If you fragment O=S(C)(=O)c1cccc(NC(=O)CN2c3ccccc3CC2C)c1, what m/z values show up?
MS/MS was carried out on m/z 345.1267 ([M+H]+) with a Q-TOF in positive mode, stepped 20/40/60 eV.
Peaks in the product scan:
{"ms2": [[91.055, 3], [117.058, 10], [118.065, 17], [130.065, 12], [131.073, 16], [146.097, 100], [345.128, 15]]}
